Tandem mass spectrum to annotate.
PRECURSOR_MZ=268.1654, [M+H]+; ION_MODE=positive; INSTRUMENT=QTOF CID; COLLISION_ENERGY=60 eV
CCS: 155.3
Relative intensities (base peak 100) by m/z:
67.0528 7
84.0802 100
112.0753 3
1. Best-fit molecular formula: C13H21N3O3
2. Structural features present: amide, lactam
3. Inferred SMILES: CC1CC(=O)NCCN1C(=O)CN1CCCCC1=O
